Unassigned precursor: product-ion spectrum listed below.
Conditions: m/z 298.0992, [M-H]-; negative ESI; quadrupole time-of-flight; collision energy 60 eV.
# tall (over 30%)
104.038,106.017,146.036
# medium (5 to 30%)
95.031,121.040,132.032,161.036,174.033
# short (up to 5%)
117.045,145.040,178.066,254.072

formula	C16H14FN3O2
groups	amide; benzene ring; furan; pyrazole; aryl fluoride
smiles	Cn1cc(C(=O)NCc2cccc(F)c2)c(-c2ccoc2)n1
